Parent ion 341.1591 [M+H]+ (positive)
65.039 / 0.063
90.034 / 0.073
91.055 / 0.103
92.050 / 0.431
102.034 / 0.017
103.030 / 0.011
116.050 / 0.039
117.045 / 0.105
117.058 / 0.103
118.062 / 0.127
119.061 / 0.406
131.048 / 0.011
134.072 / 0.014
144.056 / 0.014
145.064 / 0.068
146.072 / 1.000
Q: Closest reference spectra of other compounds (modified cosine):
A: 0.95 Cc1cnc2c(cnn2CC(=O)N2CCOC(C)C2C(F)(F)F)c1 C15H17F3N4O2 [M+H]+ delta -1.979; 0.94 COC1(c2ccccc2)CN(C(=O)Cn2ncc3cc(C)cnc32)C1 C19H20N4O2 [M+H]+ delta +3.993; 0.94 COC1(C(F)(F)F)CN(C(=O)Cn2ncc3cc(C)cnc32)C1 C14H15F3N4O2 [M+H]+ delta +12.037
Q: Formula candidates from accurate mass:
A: C11H25FN6OS2 (+0.9 ppm), C12H21N8O2P (-2.0 ppm), C16H19F3N4O (+2.1 ppm), C11H22F2N6O2S (+7.4 ppm), C15H27Cl2FN2O (+9.9 ppm); 50 CHNOPSFCl formulas within 10 ppm
Q: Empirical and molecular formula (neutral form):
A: C16H19F3N4O
Q: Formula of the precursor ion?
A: C16H20F3N4O+
Q: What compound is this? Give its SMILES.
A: Cc1cnc2c(cnn2CC(=O)N(CC(F)(F)F)C2CCCC2)c1
Q: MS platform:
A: Bruker timsTOF Pro 2
Q: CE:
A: 60 eV
Q: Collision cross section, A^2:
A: 174.8
